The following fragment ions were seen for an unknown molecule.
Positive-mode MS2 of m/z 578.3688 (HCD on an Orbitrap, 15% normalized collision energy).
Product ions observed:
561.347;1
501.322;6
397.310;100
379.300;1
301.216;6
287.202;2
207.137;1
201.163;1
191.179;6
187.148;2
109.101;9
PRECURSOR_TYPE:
[M+NH4]+
Monoisotopic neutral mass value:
560.3349
Give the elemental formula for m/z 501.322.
C30H45O6+
Anyone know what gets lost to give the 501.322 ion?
C2H7NO2
Formula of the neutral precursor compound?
C32H48O8
Double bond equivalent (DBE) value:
9
NP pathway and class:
Terpenoids / Triterpenoids / Dammarane and Protostane triterpenoids
Please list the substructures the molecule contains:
carboxylic acid; ester; lactone; steroid-type tetracycle
Structure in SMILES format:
CC(=O)OC1CC2C3(C)CCC(OC(=O)CC(=O)O)C(C)(C)C3CCC2(C)C2(C)CCC(C3(C)CCC(=O)O3)C12
